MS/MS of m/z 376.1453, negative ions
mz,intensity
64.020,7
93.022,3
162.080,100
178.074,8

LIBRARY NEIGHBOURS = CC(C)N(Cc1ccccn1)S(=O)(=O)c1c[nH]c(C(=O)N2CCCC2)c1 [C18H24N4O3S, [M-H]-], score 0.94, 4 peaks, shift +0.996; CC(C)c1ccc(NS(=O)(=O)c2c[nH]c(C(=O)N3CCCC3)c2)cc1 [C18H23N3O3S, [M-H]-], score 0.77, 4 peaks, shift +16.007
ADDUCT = [M-H]-
FORMULA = C17H23N5O3S
PRECURSOR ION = C17H22N5O3S-
FRAGMENTS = 64.020 C4H2N-
SMILES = Cn1ccnc1CN(C1CC1)S(=O)(=O)c1c[nH]c(C(=O)N2CCCC2)c1
NAME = N-cyclopropyl-N-[(1-methyl-1H-imidazol-2-yl)methyl]-5-(pyrrolidine-1-carbonyl)-1H-pyrrole-3-sulfonamide
INSTRUMENT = Bruker timsTOF Pro 2
COLLISION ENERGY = 60 eV
CCS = 191.1
